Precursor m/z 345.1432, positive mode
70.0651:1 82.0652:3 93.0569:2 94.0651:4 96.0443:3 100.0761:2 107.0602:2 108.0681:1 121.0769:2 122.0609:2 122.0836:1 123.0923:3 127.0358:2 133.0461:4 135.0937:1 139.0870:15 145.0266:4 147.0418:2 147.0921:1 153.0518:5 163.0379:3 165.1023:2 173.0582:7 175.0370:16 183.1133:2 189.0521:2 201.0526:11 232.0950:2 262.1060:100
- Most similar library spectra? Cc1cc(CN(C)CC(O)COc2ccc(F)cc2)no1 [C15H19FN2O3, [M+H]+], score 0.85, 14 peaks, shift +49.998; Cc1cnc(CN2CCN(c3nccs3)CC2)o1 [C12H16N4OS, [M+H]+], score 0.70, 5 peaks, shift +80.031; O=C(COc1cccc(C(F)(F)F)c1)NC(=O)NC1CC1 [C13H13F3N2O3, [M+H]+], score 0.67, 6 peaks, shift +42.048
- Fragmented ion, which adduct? [M+H]+
- Give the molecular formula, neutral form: C16H19F3N2O3
- Write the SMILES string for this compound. Cc1cc(CN(C)CC(O)COc2ccc(C(F)(F)F)cc2)no1
- Structure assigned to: 1-{methyl[(5-methyl-1,2-oxazol-3-yl)methyl]amino}-3-[4-(trifluoromethyl)phenoxy]propan-2-ol
- Which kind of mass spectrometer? Bruker timsTOF Pro 2
- CE: 40 eV
- Collision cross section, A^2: 179.8
